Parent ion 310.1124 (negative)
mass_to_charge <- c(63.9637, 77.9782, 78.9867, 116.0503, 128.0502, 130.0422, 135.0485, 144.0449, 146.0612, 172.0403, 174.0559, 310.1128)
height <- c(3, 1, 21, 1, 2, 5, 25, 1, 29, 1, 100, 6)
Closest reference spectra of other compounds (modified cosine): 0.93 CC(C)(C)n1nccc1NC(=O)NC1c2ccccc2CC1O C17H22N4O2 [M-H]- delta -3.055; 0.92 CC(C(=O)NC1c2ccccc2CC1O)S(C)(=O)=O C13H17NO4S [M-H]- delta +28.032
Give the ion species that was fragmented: [M-H]-
Neutral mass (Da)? 311.1191
Best-fit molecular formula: C15H21NO4S
What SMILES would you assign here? CC(C)(C)S(=O)(=O)CC(=O)NC1c2ccccc2CC1O
Instrument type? Bruker timsTOF Pro 2
Collision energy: 20/40/60 eV combined
